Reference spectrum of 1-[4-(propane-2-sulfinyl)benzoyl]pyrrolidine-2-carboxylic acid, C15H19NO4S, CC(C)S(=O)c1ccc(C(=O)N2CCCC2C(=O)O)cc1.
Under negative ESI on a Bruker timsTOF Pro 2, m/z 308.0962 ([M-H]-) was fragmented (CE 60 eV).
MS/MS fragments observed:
mz,intensity
92.027,3
108.004,48
123.999,100
160.077,5
188.072,17
204.049,8
220.045,3
CCS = 174.8
